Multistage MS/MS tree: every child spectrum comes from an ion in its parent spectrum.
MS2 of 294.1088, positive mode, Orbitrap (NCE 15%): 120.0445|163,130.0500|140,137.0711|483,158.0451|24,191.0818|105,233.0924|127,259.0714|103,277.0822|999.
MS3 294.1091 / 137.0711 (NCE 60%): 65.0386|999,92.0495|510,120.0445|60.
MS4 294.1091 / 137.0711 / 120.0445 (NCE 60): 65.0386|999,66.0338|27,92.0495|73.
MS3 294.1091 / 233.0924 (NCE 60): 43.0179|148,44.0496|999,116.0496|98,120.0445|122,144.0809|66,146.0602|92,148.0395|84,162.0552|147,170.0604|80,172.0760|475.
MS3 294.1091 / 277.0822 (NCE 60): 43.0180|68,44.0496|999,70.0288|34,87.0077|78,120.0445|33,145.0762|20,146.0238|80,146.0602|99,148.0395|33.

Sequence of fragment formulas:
C13H16N3O5+, minus C6H7NO4 gives C7H9N2O+, minus H3N gives C7H6NO+
C13H16N3O5+, minus CH3NO2 gives C12H13N2O3+
C13H16N3O5+, minus H3N gives C13H13N2O5+
Q: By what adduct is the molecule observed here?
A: [M+H]+
Q: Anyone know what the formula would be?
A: C13H15N3O5
Q: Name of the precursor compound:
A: 3-[[1-(2-carbamoylanilino)-1-oxopropan-2-yl]amino]-3-oxopropanoic acid
Q: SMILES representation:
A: CC(NC(=O)CC(=O)O)C(=O)Nc1ccccc1C(N)=O
